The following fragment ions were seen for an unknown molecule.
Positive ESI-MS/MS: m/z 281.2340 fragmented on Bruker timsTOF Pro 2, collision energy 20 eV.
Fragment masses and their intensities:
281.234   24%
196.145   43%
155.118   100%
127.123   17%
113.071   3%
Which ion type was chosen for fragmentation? [M+H]+
Proposed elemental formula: C15H28N4O
Which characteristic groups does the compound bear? tertiary amine; urea; piperazine
Proposed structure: CCN(CCNC(=O)N1CCN(C2CC2)CC1)C1CC1
